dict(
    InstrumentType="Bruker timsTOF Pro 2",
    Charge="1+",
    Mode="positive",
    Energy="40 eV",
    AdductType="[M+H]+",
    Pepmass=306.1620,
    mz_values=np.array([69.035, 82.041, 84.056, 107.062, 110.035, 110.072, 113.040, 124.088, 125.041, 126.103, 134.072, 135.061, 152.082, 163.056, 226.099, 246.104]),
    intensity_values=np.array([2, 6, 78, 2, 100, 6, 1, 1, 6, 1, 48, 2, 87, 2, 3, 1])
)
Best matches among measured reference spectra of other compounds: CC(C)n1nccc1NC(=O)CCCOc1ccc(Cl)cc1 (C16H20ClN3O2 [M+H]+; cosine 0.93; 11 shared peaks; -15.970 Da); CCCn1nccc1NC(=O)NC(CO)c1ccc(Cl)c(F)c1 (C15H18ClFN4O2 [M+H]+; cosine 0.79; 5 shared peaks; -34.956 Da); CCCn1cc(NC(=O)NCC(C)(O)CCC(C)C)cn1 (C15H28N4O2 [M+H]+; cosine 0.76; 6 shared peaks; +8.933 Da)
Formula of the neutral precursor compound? C16H20FN3O2
Translate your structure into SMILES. CC(C#N)CNC(=O)C(c1cccc(F)c1)N1CCOCC1
